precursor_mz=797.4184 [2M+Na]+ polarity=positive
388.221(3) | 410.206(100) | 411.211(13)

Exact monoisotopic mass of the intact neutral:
387.2158
Identify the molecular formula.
C21H29N3O4
MS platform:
Bruker timsTOF Pro 2
Which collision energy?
20 eV
CCS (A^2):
285.5
